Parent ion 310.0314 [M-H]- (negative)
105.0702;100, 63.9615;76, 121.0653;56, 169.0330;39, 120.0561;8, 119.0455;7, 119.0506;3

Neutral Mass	311.0383
Candidate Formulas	C14H14ClNO3S (+1.2 ppm), C20H9NOS (-5.8 ppm), C6H13Cl2F2N5O3 (+7.5 ppm); 75 CHNOPSFCl formulas within 10 ppm
Formula	C14H14ClNO3S
Rdbe	8
Smiles	Cc1ccc(S(=O)(=O)Nc2c(O)cccc2Cl)cc1C
Instrument	Bruker timsTOF Pro 2
Collision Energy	60 eV
Ccs	174.7
